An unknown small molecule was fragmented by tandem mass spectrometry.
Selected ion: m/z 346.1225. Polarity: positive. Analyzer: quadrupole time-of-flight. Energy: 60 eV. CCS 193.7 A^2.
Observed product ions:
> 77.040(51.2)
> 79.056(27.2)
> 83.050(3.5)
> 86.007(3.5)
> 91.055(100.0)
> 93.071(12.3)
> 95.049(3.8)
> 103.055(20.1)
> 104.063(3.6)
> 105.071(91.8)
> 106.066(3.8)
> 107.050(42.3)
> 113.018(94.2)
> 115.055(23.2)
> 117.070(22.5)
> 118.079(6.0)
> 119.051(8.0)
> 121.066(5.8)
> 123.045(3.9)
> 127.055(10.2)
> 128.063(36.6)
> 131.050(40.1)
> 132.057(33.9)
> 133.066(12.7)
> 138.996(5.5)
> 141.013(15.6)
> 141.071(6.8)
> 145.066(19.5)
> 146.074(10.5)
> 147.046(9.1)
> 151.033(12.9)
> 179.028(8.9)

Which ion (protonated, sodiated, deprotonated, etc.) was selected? [M+H]+
Proposed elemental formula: C17H19N3O3S
Structure, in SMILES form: CC1CC1c1ccc(C2CC2C(=O)Nc2nc(CC(N)=O)cs2)o1
